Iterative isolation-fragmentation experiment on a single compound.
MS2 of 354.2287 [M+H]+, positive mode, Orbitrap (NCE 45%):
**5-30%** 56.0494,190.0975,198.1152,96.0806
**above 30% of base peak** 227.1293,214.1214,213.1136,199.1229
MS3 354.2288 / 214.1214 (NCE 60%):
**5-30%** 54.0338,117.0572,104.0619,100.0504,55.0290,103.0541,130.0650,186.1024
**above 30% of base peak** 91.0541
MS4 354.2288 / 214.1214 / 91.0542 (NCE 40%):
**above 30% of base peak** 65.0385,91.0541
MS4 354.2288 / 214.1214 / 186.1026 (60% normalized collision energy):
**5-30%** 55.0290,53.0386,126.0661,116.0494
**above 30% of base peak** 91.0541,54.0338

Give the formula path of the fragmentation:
C20H28N5O+, minus C8H14NO gives C12H14N4+, minus C5H7N4 gives C7H7+
C20H28N5O+, minus C8H14NO gives C12H14N4+, minus CH2N gives C11H12N3+
Top-ranked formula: C20H27N5O
Compound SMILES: CC1CCCCN1C(=O)CN1CCn2c(Cc3ccccc3)nnc2C1
